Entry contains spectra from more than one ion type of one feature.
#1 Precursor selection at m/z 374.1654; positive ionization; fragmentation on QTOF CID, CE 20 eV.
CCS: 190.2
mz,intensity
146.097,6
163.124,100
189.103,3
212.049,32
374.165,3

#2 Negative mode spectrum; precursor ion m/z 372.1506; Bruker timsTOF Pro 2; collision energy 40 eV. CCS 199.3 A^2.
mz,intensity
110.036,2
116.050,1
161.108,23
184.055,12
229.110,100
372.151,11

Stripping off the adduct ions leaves 373.1581 from 374.1654 as [M+H]+; 373.1579 from 372.1506 as [M-H]-.
1. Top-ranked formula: C18H23N5O2S
2. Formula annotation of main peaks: from the [M-H]- precursor, 184.055 C7H10N3OS-, 161.108 C10H13N2-
3. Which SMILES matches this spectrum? N(C(=O)N1CCN(C)c2ccccc2C1)c1nnc(C2CCOCC2)s1
4. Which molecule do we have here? 1-methyl-N-[5-(oxan-4-yl)-1,3,4-thiadiazol-2-yl]-2,3,4,5-tetrahydro-1H-1,4-benzodiazepine-4-carboxamide
